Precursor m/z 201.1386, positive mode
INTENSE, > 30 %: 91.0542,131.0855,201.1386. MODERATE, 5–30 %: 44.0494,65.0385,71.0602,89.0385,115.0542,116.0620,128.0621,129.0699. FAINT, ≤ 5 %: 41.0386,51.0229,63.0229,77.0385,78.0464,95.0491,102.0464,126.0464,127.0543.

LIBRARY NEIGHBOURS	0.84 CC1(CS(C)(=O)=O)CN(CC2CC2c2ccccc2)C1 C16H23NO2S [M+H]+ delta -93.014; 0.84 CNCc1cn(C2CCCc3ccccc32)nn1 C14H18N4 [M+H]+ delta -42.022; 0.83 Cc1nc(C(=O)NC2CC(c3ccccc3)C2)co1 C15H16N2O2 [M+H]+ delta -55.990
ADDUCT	[M+H]+
NEUTRAL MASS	200.1313
FORMULA	C13H16N2
PRECURSOR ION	C13H17N2+
DIAGNOSTIC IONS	91.0542 = benzyl/tropylium
NAME	Lopac-T-4264
SMILES	c1ccc2c(c1)CCCC2C1=NCCN1
INSTRUMENT	Orbitrap ID-X, MSn scans merged into one pseudo-MS2
COLLISION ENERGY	stepped or merged NCE 20/40/45/60
